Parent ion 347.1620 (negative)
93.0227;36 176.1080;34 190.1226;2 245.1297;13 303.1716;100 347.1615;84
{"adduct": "[M-H]-", "candidate_formulas": "C18H24N2O5 (+2.2 ppm), C13H25ClF4N4 (-3.2 ppm), C21H26F2S (-8.8 ppm); 54 CHNOPSFCl formulas within 10 ppm", "formula": "C18H24N2O5", "precursor_ion": "C18H23N2O5-", "fragments": "303.1716 C17H23N2O3-; 245.1297 C14H17N2O2-; 176.1080 C11H14NO-; 93.0227 C5H3NO-", "smiles": "O=C(O)CC1COCCN1C(=O)c1ccnc(OC2CCCCC2)c1", "instrument": "Bruker timsTOF Pro 2", "collision_energy": "stepped 20/40/60 eV", "ccs": "183.1"}
